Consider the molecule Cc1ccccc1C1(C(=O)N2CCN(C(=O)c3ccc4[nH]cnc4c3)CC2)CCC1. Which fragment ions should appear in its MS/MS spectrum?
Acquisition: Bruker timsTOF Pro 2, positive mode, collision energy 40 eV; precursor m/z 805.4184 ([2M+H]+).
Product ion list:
'145.040': 24 "C8H5N2O+", '231.117': 14, '231.125': 27 "C12H15N4O+", '403.213': 100 "C24H27N4O2+"
Collision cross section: 288.0
